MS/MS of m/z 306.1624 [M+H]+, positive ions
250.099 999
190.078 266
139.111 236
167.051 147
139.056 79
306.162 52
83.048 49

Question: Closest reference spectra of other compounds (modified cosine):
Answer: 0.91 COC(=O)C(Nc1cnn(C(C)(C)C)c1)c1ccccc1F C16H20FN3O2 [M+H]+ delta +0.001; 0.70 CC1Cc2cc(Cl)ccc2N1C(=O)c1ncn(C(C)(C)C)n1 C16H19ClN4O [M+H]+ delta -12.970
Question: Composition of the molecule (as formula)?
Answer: C16H20FN3O2
Question: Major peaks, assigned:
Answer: 250.099 C12H13FN3O2+, 190.078 C10H9FN3+, 167.051 C9H8FO2+, 139.056 C8H8FO+
Question: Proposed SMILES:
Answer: COC(=O)C(Nc1cnn(C(C)(C)C)c1)c1ccc(F)cc1
Question: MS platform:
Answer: Bruker timsTOF Pro 2
Question: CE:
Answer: 20 eV
Question: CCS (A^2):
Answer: 175.2
